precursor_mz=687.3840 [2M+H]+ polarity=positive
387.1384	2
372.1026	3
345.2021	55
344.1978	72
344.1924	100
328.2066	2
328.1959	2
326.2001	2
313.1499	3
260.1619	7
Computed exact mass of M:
343.1896
Anyone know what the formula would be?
C19H25N3O3
Which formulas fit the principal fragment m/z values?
344.1978 C19H26N3O3+
Which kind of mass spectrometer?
Bruker timsTOF Pro 2
CE:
40 eV
Collision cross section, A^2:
264.6
